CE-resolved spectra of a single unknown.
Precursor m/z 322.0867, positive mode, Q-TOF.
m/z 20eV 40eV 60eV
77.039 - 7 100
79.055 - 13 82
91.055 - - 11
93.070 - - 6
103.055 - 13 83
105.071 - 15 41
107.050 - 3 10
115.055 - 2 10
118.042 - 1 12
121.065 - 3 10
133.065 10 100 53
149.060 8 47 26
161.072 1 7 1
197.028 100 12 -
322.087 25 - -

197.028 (C9H9O3S+) rules the low-energy spectrum, and 77.039 (C6H5+) rules the high-energy one.
1. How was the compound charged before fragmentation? [M+H]+
2. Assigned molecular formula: C14H15N3O4S
3. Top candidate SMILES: CC1Cc2cc(S(=O)(=O)Nc3nnc(C4CC4)o3)ccc2O1
4. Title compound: N-(5-cyclopropyl-1,3,4-oxadiazol-2-yl)-2-methyl-2,3-dihydro-1-benzofuran-5-sulfonamide
